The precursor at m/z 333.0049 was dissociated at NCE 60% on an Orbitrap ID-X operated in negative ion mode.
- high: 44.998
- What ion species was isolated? [M+HCOO]-
- Neutral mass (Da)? 288.0068
- Proposed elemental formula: C11H10Cl2N2O3
- Identify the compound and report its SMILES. OC1CN(c2nc3cc(Cl)cc(Cl)c3o2)CC1O
